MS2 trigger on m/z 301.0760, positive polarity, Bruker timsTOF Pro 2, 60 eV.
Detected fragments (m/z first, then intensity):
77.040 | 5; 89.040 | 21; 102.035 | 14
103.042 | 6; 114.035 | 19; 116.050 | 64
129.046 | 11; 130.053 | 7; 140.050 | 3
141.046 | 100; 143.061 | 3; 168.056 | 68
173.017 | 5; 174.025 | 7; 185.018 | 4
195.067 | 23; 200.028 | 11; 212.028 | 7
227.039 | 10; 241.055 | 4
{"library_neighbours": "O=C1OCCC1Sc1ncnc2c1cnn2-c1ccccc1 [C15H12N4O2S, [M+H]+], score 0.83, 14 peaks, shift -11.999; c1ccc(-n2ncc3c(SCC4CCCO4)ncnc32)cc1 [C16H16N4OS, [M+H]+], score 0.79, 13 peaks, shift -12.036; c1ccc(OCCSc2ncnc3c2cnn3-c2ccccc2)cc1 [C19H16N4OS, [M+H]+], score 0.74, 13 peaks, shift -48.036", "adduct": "[M+H]+", "candidate_formulas": "C14H12N4O2S (+2.1 ppm), C12H19Cl2FO3 (-2.7 ppm), C10H12N4O7 (-6.2 ppm); 55 CHNOPSFCl formulas within 10 ppm", "formula": "C14H12N4O2S", "precursor_ion": "C14H13N4O2S+", "smiles": "c1nn(-c2ccccc2)c2ncnc(SCC(=O)OC)c12"}
